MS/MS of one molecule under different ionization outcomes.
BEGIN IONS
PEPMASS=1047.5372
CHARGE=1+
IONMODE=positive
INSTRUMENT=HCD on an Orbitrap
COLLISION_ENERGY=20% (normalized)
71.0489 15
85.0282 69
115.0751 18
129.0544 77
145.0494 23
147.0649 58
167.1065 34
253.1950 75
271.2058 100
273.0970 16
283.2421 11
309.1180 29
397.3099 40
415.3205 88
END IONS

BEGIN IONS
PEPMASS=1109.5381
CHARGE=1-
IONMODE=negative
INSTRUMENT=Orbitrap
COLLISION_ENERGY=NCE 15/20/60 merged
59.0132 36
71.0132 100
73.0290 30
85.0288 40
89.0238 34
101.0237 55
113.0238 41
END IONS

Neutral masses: 1064.5405 from 1047.5372 as [M+H-H2O]+, 1064.5399 from 1109.5381 as [M+HCOO]-.
Q: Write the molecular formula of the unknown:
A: C51H84O23
Q: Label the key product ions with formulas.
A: from the [M+HCOO]- precursor, 113.0238 C5H5O3-; 101.0237 C4H5O3-; 89.0238 C3H5O3-; 71.0132 C3H3O2-; 59.0132 C2H3O2-
Q: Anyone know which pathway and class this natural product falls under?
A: Terpenoids; Steroids; Furostane steroids
Q: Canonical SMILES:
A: CC(CCC1(O)OC2CC3C4CC=C5CC(OC6OC(CO)C(O)C(OC7OC(CO)C(O)C(O)C7O)C6OC6OC(C)C(O)C(O)C6O)CCC5(C)C4CCC3(C)C2C1C)COC1OC(CO)C(O)C(O)C1O
Q: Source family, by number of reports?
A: Dioscoreaceae
